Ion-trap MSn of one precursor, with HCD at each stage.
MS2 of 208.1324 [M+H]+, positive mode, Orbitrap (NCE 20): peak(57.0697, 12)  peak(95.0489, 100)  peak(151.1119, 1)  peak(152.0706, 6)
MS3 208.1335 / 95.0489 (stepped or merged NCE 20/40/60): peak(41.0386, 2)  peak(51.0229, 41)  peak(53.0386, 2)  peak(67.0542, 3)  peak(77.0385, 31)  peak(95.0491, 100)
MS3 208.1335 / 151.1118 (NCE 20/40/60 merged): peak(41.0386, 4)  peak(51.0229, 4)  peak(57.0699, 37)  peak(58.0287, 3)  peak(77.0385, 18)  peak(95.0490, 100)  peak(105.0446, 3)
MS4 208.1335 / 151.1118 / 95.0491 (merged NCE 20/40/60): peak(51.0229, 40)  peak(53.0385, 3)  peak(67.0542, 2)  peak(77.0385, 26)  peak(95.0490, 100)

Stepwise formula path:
C12H18NO2+, minus C6H11NO gives C6H7O+
C12H18NO2+, minus C2H3NO gives C10H15O+, minus C4H8 gives C6H7O+
Question: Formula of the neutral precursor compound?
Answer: C12H17NO2
Question: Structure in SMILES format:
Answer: C(C)C(C)c1ccccc1OC(=O)NC
Question: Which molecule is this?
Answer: Fenobucarb
